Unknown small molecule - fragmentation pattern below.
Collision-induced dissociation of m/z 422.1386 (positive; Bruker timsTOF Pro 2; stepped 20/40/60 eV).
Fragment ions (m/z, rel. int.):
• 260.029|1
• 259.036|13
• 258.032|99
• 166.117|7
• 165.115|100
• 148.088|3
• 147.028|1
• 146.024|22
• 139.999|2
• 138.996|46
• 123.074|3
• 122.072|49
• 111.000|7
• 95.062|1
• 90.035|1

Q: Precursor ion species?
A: [M+H]+
Q: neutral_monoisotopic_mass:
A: 421.1306
Q: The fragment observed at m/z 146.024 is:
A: C8H4NO2+
Q: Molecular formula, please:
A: C22H20ClN5O2
Q: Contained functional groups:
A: amide, benzene ring, piperazine, pyrimidine, aryl chloride
Q: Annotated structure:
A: O=C(Nc1ccccc1C(=O)N1CCN(c2ncccn2)CC1)c1ccc(Cl)cc1
Q: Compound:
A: 4-chloro-N-{2-[4-(pyrimidin-2-yl)piperazine-1-carbonyl]phenyl}benzamide
